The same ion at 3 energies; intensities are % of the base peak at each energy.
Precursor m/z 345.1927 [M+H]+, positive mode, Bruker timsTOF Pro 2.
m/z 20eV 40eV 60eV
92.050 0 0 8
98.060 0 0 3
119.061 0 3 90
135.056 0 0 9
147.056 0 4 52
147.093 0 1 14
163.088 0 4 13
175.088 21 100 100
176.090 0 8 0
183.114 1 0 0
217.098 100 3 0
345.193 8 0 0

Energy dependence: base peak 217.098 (C12H13N2O2+) at low CE -> 175.088 (C10H11N2O+) at high CE.
FRAGMENTS: 217.098 C12H13N2O2+; 175.088 C10H11N2O+; 163.088 C9H11N2O+; 147.093 C9H11N2+; 147.056 C8H7N2O+; 119.061 C7H7N2+
FORMULA: C18H24N4O3
SMILES: CCn1c(=O)n(CCC(=O)N2CCNC(=O)C2(C)C)c2ccccc21
NAME: 1-[3-(2,2-dimethyl-3-oxopiperazin-1-yl)-3-oxopropyl]-3-ethyl-2,3-dihydro-1H-1,3-benzodiazol-2-one
